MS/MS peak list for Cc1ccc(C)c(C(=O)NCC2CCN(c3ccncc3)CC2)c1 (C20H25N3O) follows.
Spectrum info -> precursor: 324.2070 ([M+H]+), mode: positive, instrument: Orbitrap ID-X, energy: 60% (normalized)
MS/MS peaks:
≤ 5 %: 80.0492	93.0571	94.0523	103.0540	120.0680	121.0759	161.1073. 5–30 %: 79.0414	79.0539	107.0602	108.0680	123.0803	175.1232. > 30 %: 105.0696	133.0647.
